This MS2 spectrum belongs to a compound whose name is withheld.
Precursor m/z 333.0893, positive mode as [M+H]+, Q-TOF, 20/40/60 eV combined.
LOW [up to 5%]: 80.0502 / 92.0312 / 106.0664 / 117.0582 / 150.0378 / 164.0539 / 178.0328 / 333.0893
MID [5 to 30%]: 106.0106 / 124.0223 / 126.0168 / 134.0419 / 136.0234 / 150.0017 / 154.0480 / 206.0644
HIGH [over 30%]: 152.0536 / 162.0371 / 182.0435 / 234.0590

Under [M+H]+, neutral M equals 333.0893 - 1.0073 = 332.0820 Da.
Elemental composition C14H15F3N2O2S (+4.2 ppm, RDBE 7), picked from 88 formulas within 10 ppm.
Fragment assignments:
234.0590 C12H12NO2S+, loss of C2H4F3N
162.0371 C9H8NS+, loss of C5H8F3NO2
154.0480 C5H7F3NO+, loss of C9H9NOS
134.0419 C5H6F2NO+, loss of C9H10FNOS
126.0168 C3H3F3NO+, loss of C11H13NOS
106.0106 C3H2F2NO+, loss of C11H14FNOS
Cleavage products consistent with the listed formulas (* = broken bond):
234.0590 *C(=O)CCC(=O)N1CCSc2ccccc21
154.0480 *CCC(=O)NCC(F)(F)F
126.0168 *C(=O)NCC(F)(F)F
Our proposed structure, O=C(CCC(=O)N1CCSc2ccccc21)NCC(F)(F)F, matches the formula C14H15F3N2O2S.
